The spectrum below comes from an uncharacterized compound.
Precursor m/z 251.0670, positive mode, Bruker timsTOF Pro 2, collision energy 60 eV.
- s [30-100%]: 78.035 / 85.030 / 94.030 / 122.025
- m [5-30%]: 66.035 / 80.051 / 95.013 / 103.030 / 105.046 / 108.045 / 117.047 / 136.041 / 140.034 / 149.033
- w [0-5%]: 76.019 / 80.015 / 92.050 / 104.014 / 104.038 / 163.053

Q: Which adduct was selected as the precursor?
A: [M+H]+
Q: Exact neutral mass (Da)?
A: 250.0590
Q: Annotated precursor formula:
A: C11H11N2O5+
Q: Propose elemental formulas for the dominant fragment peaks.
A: 136.041 C7H6NO2+, 122.025 C6H4NO2+, 108.045 C6H6NO+, 103.030 C6H3N2+, 95.013 C5H3O2+, 94.030 C5H4NO+, 85.030 C4H5O2+, 78.035 C5H4N+
Q: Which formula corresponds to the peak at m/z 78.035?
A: C5H4N+
Q: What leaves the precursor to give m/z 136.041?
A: C4H5NO3
Q: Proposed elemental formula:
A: C11H10N2O5
Q: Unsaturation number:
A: 8
Q: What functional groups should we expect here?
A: carboxylic acid; lactone; amide; pyridine
Q: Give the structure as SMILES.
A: O=C1CC(NC(=O)c2ccc(C(=O)O)cn2)CO1
Q: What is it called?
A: 6-{[(3S)-5-oxooxolan-3-yl]carbamoyl}pyridine-3-carboxylic acid
